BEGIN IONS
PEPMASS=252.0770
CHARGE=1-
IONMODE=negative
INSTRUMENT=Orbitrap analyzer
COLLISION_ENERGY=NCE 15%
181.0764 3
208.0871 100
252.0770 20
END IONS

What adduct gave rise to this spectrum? [M-H]-
Losses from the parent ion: CO2 (carbon dioxide) to 208.0871
Top-ranked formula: C14H11N3O2
Which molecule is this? 4-(1-phenyl-1H-pyrazol-4-yl)-1H-pyrrole-3-carboxylic acid
Q: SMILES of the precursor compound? O=C(O)c1c[nH]cc1-c1cnn(-c2ccccc2)c1
